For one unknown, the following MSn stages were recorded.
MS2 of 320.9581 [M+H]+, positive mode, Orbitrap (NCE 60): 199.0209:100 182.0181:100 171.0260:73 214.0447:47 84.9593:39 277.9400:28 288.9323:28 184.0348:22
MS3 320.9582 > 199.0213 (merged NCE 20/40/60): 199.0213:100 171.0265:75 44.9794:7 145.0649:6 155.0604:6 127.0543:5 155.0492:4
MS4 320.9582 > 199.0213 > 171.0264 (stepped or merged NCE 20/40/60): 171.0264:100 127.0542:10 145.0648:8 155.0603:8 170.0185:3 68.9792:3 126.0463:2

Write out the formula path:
C14H10BrO2S+ -(C2H3BrO)-> C12H7OS+ -(CO)-> C11H7S+
Formula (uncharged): C14H9BrO2S
Give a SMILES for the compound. COc1cc2ccccc2c(=O)c2cc(Br)sc12
